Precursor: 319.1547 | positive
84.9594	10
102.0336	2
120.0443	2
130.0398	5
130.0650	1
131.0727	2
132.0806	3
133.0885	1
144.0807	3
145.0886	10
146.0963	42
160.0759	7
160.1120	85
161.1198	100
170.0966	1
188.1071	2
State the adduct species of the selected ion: [M+H]+. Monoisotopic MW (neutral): 318.1481. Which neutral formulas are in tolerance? C19H26S2 (-0.5 ppm), C9H24FN4O5P (+1.9 ppm), C19H18N4O (-2.0 ppm), C13H23ClF4N2 (-3.7 ppm), C16H27FOS2 (-4.1 ppm); 21 CHNOPSFCl formulas within 5 ppm. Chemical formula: C19H18N4O. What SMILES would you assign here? Cc1cc(C)c2c(c1)CCCN2C(=O)c1nnc2ccccc2n1. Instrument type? Orbitrap ID-X. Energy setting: NCE 60%.
